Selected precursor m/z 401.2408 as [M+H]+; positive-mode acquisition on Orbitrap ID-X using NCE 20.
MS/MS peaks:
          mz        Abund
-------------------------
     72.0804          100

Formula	C19H28N8O2
Smiles	c1(NCCCC)nc(N)c2[nH]c(=O)n(Cc3ccc(OCCN(C)C)nc3)c2n1
